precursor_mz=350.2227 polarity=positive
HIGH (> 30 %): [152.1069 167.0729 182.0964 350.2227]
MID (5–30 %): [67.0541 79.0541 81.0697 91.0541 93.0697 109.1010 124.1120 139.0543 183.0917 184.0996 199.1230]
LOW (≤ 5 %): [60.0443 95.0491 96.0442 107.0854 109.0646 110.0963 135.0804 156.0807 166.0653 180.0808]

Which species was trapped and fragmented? [M+H]+
Enter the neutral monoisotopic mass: 349.2154
Formulas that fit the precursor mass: C22H27N3O (0.0 ppm), C14H28F5N3O (+0.5 ppm), C14H31N5O3S (+1.9 ppm); 10 CHNOPSFCl formulas within 5 ppm
Assigned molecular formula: C22H27N3O
Which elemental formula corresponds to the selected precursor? C22H28N3O+
Translate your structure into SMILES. C1C(CC(=O)NC(C)c2ccc(-c3ccncc3)cc2)CC2CCC1N2
Which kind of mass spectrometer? Orbitrap ID-X, MSn scans merged into one pseudo-MS2
Energy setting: NCE 20/30/40/60 merged
